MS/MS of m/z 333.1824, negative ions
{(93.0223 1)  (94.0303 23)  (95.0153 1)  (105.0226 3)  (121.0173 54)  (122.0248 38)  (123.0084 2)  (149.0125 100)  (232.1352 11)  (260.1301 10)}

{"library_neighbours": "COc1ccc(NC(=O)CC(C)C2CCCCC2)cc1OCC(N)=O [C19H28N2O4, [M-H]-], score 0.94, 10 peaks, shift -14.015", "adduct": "[M-H]-", "formula": "C18H26N2O4", "fragments": "260.1301 C15H18NO3-; 232.1352 C14H18NO2-", "smiles": "COc1ccc(NC(=O)CC2CCCC(C)C2)cc1OCC(N)=O", "name": "2-{2-methoxy-5-[2-(3-methylcyclohexyl)acetamido]phenoxy}acetamide", "instrument": "Bruker timsTOF Pro 2", "collision_energy": "60 eV", "ccs": "189.5"}
